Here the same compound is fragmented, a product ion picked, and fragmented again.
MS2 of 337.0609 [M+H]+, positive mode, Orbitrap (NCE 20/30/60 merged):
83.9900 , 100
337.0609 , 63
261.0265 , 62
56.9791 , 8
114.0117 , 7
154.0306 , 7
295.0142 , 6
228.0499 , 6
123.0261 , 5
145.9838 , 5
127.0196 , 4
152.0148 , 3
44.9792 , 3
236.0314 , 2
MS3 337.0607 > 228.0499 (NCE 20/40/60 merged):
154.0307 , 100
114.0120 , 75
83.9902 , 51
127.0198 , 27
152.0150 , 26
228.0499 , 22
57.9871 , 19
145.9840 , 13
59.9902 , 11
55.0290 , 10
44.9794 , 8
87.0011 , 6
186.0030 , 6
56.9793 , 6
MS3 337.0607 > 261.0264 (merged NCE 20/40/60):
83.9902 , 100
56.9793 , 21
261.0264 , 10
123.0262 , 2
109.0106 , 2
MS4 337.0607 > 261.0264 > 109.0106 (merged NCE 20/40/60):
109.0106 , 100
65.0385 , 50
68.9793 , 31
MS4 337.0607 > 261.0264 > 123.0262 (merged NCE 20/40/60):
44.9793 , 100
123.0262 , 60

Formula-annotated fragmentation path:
C14H17N4S3+ -(C6H5S)-> C8H12N4S2+
C14H17N4S3+ -(C3H8S)-> C11H9N4S2+ -(C5H4N4S)-> C6H5S+
C14H17N4S3+ -(C3H8S)-> C11H9N4S2+ -(C4H2N4S)-> C7H7S+
formula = C14H16N4S3
smiles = c1ccccc1SCc1nn2c(CSC(C)C)nnc2s1
